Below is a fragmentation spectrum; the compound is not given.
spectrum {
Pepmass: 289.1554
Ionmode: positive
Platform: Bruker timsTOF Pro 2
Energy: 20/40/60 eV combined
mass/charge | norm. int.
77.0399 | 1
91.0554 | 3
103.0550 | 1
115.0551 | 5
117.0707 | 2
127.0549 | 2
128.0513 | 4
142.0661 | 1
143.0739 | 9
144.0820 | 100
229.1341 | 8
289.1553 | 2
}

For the [M+H]+ case the neutral comes to 289.1554 - 1.0073 = 288.1481 Da.
Accurate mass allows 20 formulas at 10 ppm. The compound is C16H20N2O3 (+2.5 ppm, 8 rings plus double bonds).
Explaining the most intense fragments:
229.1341 C14H17N2O+, loss of C2H4O2
144.0820 C10H10N+, loss of C6H11NO3
143.0739 C10H9N+, loss of C6H12NO3
128.0513 C9H6N+, loss of C7H15NO3
115.0551 C9H7+, loss of C7H14N2O3
Bond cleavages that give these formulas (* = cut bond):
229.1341 *C(C)(C)NC(=O)Cn1cc(C)c2ccccc21
144.0820 *Cn1cc(C)c2ccccc21
143.0739 *Cn1cc(C)c2ccccc21
128.0513 *n1cc(C)c2ccccc21
Structure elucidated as COC(=O)C(C)(C)NC(=O)Cn1cc(C)c2ccccc21; its formula is C16H20N2O3.
